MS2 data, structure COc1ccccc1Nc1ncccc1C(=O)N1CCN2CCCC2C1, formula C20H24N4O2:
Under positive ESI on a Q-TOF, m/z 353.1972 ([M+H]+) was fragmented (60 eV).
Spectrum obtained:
large, > 30 %: 184.0638 [C11H8N2O+],212.0586 [C12H8N2O2+]
medium, 5–30 %: 155.0611 [C10H7N2+],156.0688 [C10H8N2+],183.0560 [C11H7N2O+]
small, ≤ 5 %: 130.0532 [C8H6N2+],227.0826 [C13H11N2O2+]
CCS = 189.1
